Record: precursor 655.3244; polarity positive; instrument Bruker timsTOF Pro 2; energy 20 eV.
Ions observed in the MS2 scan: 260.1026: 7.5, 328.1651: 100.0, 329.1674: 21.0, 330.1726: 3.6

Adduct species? [2M+H]+. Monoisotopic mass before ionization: 327.1583. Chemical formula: C18H21N3O3. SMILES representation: C1CCCC1OCC(=O)Nc1ccc(Oc2ncccn2)cc1C.
